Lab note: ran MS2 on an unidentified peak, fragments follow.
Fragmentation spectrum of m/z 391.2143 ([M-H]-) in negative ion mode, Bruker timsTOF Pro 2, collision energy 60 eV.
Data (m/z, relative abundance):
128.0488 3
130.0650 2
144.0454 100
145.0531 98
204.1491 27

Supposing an [M-H]- ion, M works out to 391.2143 + 1.0073 = 392.2216 Da.
55 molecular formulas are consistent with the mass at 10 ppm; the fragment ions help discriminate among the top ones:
C16H28N10S -0.9 ppm, 100%
C23H28N4O2 +0.9 ppm, 100%
C18H29ClN8 +3.1 ppm, 100%
C21H27F3N4 +7.1 ppm, 100%
Coverage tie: C23H28N4O2 and C16H28N10S. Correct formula C23H28N4O2, mass error +0.9 ppm, RDBE 12.
Diagnostic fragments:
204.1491 C12H18N3-, loss of C11H9NO2
144.0454 C9H6NO-, loss of C14H21N3O
128.0488 C9H6N-, loss of C14H21N3O2
Matched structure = 2-(4-methoxy-1H-indol-3-yl)-N-[3-methyl-5-(4-methylpiperazin-1-yl)phenyl]acetamide, C23H28N4O2, COc1cccc2[nH]cc(CC(=O)Nc3cc(C)cc(N4CCN(C)CC4)c3)c12
